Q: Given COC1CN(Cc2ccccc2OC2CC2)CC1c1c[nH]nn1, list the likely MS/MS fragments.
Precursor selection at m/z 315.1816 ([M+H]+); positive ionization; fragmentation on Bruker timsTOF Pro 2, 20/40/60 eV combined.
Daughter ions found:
- 91.0543:100 <C7H7+>
- 315.1818:67 <C17H23N4O2+>
- 147.0809:58 <C10H11O+>
- 107.0494:32 <C7H7O+>
- 119.0860:19 <C9H11+>
- 132.0574:17 <C7H6N3+>
- 77.0386:12 <C6H5+>
Collision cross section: 171.2
